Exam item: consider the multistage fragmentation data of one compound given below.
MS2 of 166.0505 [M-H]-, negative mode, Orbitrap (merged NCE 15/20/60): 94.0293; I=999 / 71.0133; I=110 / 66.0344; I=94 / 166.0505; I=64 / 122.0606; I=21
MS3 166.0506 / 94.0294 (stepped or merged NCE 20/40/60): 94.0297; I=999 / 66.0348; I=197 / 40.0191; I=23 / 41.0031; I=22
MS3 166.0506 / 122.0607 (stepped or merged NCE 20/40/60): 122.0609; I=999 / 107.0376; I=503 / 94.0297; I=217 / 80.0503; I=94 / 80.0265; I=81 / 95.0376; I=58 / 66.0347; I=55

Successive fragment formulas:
C8H8NO3-, minus C3H4O2 gives C5H4NO-
C8H8NO3-, minus CO2 gives C7H8NO-
Composition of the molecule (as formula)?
C8H9NO3
Candidate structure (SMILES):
CC(Oc1cccnc1)C(=O)O
